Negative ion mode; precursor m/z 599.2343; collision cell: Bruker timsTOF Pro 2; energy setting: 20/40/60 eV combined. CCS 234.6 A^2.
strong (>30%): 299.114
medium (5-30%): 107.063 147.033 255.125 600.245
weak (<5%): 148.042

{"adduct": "[2M-H]-", "formula": "C15H16N4O3", "smiles": "Cc1ncc(C(=O)NC(Cc2ccncc2)C(=O)O)c(C)n1"}
